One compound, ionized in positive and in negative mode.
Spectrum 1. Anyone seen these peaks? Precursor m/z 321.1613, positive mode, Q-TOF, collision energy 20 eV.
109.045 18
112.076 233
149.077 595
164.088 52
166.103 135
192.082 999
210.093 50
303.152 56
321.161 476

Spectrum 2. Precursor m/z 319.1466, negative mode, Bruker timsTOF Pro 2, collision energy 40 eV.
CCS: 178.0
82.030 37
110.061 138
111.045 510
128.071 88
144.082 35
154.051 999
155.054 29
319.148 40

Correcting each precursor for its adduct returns 320.1540 from 321.1613 as [M+H]+, 320.1539 from 319.1466 as [M-H]-.
1. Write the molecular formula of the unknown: C17H21FN2O3
2. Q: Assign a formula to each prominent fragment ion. from the [M+H]+ precursor, 303.152 C17H20FN2O2+; 192.082 C11H11FNO+; 166.103 C10H13FN+; 149.077 C10H10F+; 112.076 C6H10NO+
3. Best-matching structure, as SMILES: O=C(O)C1CCC(NC(=O)N2CCC(c3ccccc3F)C2)C1
4. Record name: rac-(1R,3S)-3-{[3-(2-fluorophenyl)pyrrolidine-1-carbonyl]amino}cyclopentane-1-carboxylic acid
